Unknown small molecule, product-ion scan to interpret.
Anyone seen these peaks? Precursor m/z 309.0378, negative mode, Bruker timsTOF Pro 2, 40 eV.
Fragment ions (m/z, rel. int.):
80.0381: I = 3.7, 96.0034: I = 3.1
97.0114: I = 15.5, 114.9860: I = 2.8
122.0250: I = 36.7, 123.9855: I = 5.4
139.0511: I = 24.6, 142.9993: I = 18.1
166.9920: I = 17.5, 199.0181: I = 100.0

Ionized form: [M-H]-. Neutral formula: C13H14N2O3S2. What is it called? methyl 6-methyl-2-oxo-4-{[2-(thiophen-2-yl)ethyl]sulfanyl}-1,2-dihydropyrimidine-5-carboxylate. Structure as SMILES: COC(=O)c1c(SCCc2cccs2)nc(=O)[nH]c1C.
